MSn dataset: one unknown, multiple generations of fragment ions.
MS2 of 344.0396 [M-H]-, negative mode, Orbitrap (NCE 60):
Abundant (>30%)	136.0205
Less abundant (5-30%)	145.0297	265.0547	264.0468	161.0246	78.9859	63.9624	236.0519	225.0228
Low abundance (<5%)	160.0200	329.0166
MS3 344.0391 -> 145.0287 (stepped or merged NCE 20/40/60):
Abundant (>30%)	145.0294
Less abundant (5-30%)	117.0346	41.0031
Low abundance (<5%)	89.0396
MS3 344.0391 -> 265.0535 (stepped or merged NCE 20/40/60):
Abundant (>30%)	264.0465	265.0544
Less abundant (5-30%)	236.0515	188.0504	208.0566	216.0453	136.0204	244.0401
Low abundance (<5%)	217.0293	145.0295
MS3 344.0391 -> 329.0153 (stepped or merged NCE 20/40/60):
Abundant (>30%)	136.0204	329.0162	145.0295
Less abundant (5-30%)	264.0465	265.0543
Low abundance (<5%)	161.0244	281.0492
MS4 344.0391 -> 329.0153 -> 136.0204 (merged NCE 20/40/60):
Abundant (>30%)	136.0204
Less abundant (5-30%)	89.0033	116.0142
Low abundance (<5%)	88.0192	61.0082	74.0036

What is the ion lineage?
C17H11FNO4S- -(C8H6FNO2S)-> C9H5O2-
C17H11FNO4S- -(CH3O2S)-> C16H8FNO2-
C17H11FNO4S- -(CH3)-> C16H8FNO4S- -(C9H5O3S)-> C7H3FNO-
- What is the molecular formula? C17H12FNO4S
- Tentative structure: CS(=O)(=O)c1ccc(Oc2cc(F)cc(C#N)c2)c2c1C(=O)CC2
